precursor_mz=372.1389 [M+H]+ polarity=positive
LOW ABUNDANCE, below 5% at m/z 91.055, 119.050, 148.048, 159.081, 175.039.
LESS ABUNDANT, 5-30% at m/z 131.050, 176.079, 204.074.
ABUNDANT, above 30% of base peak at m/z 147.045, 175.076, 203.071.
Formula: C19H21N3O3S
Precursor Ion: C19H22N3O3S+
Fragments: 203.071 C12H11O3+; 175.076 C11H11O2+; 159.081 C11H11O+; 147.045 C9H7O2+; 131.050 C9H7O+
Diagnostic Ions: 91.055 = benzyl/tropylium
Name: 1-(6-ethoxy-2H-chromene-3-carbonyl)-4-(1,3-thiazol-2-yl)piperazine
Smiles: C1CN(C(=O)C2=Cc3cc(OCC)ccc3OC2)CCN1c1nccs1
Instrument: Bruker timsTOF Pro 2
Collision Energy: 40 eV
